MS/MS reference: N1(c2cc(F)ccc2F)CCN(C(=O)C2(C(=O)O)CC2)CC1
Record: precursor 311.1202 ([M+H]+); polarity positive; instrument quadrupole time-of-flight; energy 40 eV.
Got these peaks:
strong (>30%): 95.013 113.024 [C5H5O3+] 156.063 [C8H8F2N+] 196.081 [C10H10F2N2+] 199.105 [C10H13F2N2+]
medium (5-30%): 152.071 181.058 [C9H7F2N2+] 183.073 [C9H9F2N2+] 225.084 [C11H11F2N2O+] 275.100 [C15H13F2N2O+]
weak (<5%): 97.029 108.081 136.076 140.031 [C7H4F2N+] 195.073 [C10H9F2N2+] 209.090 [C11H11F2N2+]
CCS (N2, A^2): 163.5
